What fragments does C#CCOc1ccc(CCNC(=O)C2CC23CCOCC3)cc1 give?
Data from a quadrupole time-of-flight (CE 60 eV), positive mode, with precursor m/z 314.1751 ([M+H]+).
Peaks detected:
mz_array = [77.0384, 79.0544, 84.0444, 91.0543, 93.0698, 98.0599, 99.0680, 103.0548, 110.0603, 112.0761, 115.0545, 116.0622, 120.0564, 121.0648, 128.0621]
intensity_array = [716, 88, 311, 999, 113, 103, 323, 115, 514, 529, 423, 287, 103, 236, 119]
CCS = 172.5
